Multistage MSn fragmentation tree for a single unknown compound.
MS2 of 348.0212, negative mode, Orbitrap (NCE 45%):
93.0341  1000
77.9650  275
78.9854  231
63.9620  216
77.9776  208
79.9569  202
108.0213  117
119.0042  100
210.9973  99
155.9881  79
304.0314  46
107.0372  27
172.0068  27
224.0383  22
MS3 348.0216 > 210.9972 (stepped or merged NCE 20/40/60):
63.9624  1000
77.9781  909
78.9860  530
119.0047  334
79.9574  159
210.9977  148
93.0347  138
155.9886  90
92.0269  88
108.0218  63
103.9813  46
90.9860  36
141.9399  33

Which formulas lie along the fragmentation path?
C12H14NO7S2- -(C7H5O3)-> C5H9NO4S2-
Precursor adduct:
[M-H]-
Best-fit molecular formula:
C12H15NO7S2
Candidate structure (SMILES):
CC1(NS(=O)(=O)c2ccc(O)c(C(=O)O)c2)CCS(=O)(=O)C1
